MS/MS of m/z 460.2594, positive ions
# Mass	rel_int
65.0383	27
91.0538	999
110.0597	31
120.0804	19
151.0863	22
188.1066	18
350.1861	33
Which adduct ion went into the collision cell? [M+H-H2O]+
Possible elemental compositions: C28H35N3O4 (-0.1 ppm), C16H35F4N9OS (+1.1 ppm), C20H42ClF2N3O3S (+4.9 ppm); 63 CHNOPSFCl formulas within 5 ppm
Formula: C28H35N3O4
Q: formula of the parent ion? C28H34N3O3+
Hydrogen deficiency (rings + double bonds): 13
Chemical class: Benzene and substituted derivatives / Benzoic acids and derivatives
Groups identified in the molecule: amide; methoxy; benzene ring; piperidine
What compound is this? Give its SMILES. COc1ccc(C(=O)N(C2CCCC2)C2(C(=O)NCc3ccccc3)CCN(C(C)=O)CC2)cc1
Give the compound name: 1-ACETYL-N-BENZYL-4-(N-CYCLOPENTYL4-METHOXYBENZAMIDO)PIPERIDINE-4-CARBOXAMIDE
Which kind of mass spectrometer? Orbitrap ID-X
Collision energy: NCE 60%
